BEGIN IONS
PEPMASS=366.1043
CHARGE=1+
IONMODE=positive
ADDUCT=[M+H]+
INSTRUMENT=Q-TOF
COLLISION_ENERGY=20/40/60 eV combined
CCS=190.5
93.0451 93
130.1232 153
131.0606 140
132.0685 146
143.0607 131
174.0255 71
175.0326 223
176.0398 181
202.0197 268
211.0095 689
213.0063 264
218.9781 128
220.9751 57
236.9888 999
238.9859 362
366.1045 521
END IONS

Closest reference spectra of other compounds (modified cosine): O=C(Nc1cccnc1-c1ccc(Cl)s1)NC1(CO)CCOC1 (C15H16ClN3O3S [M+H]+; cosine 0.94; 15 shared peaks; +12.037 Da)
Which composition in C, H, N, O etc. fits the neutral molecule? C17H20ClN3O2S
Identify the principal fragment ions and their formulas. 236.9888 C10H6ClN2OS+; 211.0095 C9H8ClN2S+; 176.0398 C9H8N2S+; 175.0326 C9H7N2S+; 130.1232 C7H16NO+
Substructures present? alcohol, urea, pyridine, thiophene, aryl chloride
Annotation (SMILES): O=C(Nc1cccnc1-c1ccc(Cl)s1)NC1CCC(CO)CC1
